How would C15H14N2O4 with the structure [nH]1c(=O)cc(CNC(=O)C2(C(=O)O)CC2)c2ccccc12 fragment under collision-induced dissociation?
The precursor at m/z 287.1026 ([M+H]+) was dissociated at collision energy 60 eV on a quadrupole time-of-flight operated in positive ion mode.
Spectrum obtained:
-----
77.039 ... 0.08 C6H5+
95.013 ... 0.04 C5H3O2+
103.054 ... 0.19
115.053 ... 0.05
128.050 ... 0.23 C9H6N+
130.065 ... 1.00 C9H8N+
140.050 ... 0.09 C10H6N+
141.058 ... 0.08 C10H7N+
146.060 ... 0.08 C9H8NO+
155.061 ... 0.08 C10H7N2+
158.060 ... 0.04 C10H8NO+
159.067 ... 0.04
-----
Collision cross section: 166.9
